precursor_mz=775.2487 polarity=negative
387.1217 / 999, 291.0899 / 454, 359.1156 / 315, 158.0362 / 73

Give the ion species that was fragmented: [2M-H]-. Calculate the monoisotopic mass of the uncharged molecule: 388.1284. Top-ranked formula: C20H16N6O3. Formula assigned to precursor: C40H31N12O6-. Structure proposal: Cc1ccc(C(=O)Nc2cccc(-n3cnnn3)c2)cc1NC(=O)c1ccco1. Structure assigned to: N-(2-methyl-5-{[3-(1H-1,2,3,4-tetrazol-1-yl)phenyl]carbamoyl}phenyl)furan-2-carboxamide. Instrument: Bruker timsTOF Pro 2. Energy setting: 20/40/60 eV combined. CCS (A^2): 269.2.
